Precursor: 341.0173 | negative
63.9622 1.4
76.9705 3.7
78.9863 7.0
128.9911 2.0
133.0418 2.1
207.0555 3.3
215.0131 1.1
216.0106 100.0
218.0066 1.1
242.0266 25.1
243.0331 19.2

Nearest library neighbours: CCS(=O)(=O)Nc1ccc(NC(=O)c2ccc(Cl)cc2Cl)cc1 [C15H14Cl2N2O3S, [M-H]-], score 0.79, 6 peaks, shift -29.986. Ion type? [M-H]-. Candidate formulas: C14H12ClFN2O3S (+1.3 ppm), C16H13Cl2FO3 (+5.8 ppm), C9H16Cl2F3N2O2P (-9.6 ppm); 140 CHNOPSFCl formulas within 10 ppm. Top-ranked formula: C14H12ClFN2O3S. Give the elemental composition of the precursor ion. C14H11ClFN2O3S-. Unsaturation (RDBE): 9. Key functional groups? amide, aniline nitrogen, sulfonamide, benzene ring, aryl fluoride, aryl chloride. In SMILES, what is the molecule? CS(=O)(=O)Nc1ccc(NC(=O)c2ccc(Cl)cc2F)cc1. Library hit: 4-chloro-2-fluoro-N-(4-methanesulfonamidophenyl)benzamide. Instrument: Bruker timsTOF Pro 2. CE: 40 eV. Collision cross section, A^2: 182.8.
